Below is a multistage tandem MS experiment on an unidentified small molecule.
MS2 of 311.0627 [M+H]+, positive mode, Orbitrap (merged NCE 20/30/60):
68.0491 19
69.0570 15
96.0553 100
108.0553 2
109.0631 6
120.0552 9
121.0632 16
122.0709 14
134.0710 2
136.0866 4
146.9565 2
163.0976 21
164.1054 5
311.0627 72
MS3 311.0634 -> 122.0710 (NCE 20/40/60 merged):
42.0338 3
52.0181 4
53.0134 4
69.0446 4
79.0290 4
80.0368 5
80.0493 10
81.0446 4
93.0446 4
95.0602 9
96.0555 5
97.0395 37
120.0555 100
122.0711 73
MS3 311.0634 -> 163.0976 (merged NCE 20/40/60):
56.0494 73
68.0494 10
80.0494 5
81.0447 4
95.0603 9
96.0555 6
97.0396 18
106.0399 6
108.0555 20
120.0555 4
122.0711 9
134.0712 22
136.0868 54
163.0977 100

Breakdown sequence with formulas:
C12H15N4O2S2+ -(C6H7NO2S2)-> C6H8N3+
C12H15N4O2S2+ -(C4H4O2S2)-> C8H11N4+
- Molecular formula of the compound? C12H14N4O2S2
- Give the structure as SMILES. O=S(=O)(c1cccs1)N1CCN(c2ncccn2)CC1
